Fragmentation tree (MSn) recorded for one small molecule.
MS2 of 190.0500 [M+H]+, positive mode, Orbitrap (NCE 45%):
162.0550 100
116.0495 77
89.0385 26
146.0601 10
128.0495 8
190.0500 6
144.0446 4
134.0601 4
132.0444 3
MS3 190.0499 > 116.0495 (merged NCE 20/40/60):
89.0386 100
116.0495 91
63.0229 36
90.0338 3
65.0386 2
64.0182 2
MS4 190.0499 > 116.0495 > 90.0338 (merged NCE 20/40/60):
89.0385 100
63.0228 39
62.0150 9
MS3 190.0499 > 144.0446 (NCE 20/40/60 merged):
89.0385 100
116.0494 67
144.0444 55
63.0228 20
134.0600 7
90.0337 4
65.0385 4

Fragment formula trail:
C10H8NO3+ -(C2H2O3)-> C8H6N+ -(C2H2)-> C6H4N+
C10H8NO3+ -(CH2O2)-> C9H6NO+
1. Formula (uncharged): C10H7NO3
2. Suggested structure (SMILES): O=C(O)c1ncc2ccccc2c1O
3. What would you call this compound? 4-hydroxyisoquinoline-3-carboxylic acid
